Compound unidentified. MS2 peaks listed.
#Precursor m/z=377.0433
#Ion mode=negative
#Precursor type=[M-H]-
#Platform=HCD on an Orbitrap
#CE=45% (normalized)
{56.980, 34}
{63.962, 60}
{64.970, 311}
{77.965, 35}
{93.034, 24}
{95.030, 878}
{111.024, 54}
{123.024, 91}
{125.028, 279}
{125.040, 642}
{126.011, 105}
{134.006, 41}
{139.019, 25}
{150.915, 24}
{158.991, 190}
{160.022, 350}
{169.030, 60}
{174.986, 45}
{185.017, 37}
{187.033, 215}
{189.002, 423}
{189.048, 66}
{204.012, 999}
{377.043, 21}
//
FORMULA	C17H15FN2O3S2
SMILES	c1ccc(CNS(=O)(=O)c2cc(F)ccc2OC)c(-c2ccsc2)n1
